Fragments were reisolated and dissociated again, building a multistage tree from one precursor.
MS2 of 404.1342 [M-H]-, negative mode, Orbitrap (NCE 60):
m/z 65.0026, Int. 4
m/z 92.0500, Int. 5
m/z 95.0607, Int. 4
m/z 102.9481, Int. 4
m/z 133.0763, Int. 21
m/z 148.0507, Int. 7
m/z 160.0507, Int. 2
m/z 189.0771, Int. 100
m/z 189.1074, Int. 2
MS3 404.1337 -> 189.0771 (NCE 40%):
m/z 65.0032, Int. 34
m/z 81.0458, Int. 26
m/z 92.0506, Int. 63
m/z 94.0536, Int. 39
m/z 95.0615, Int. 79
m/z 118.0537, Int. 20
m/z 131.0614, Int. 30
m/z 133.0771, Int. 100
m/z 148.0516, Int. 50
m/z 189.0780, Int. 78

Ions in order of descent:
C19H17F3N5O2- -(C10H7N4O2)-> C9H10F3N-
Provide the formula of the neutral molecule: C19H18F3N5O2. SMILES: Cc1cc(C)n(-c2ccc(=O)n(CCNC(=O)c3cccc(C(F)(F)F)c3)n2)n1.
